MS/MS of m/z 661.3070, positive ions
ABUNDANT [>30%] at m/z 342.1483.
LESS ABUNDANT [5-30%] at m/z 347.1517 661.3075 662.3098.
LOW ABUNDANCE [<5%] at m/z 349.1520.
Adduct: [2M+Na]+
Formula: C18H22FNO3
Instrument: Bruker timsTOF Pro 2
Collision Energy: 20 eV
Ccs: 259.4
